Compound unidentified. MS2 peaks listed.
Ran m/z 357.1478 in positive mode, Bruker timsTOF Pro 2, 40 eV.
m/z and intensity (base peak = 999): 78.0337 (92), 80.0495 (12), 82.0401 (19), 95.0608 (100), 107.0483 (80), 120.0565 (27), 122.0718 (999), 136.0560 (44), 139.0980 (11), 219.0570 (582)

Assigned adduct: [M+H]+. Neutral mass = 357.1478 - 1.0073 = 356.1405 Da.
Filtering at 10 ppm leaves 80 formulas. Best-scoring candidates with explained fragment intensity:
C16H24N2O5S -0.2 ppm, 100%
C12H20F4N6S -0.3 ppm, 100%
C14H18F2N6O3 -0.9 ppm, 100%
C17H17FN6O2 +2.3 ppm, 100%
In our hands C17H17FN6O2 and C16H24N2O5S covered the product ions equally; we went with C17H17FN6O2 (+2.3 ppm, RDBE 12).
What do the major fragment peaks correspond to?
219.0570 C11H8FN2O2+, loss of C6H10N4
122.0718 C6H8N3+, loss of C11H10FN3O2
78.0337 C5H4N+, loss of C12H14FN5O2
Bond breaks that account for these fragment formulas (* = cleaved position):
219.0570 *C(=O)c1nn(-c2ccc(F)cc2C)cc1O
122.0718 *C1(c2nnc[nH]2)CCC1
The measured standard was 1-(4-fluoro-2-methylphenyl)-4-hydroxy-N-[1-(4H-1,2,4-triazol-3-yl)cyclobutyl]-1H-pyrazole-3-carboxamide (C17H17FN6O2), SMILES Cc1cc(F)ccc1-n1cc(O)c(C(=O)NC2(c3nnc[nH]3)CCC2)n1.
